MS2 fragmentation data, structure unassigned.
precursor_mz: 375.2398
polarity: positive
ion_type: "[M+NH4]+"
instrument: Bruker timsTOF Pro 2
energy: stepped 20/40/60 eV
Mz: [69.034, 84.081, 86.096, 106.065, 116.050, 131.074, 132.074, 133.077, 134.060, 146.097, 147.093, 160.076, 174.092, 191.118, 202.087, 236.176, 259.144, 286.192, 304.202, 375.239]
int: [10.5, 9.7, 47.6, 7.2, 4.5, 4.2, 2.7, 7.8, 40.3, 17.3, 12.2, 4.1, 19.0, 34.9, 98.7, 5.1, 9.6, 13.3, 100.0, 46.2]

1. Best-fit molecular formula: C20H27N3O3
2. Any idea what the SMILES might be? CC(=O)NCC1CCN(C(=O)c2ccccc2N(C)C(=O)C2CC2)CC1
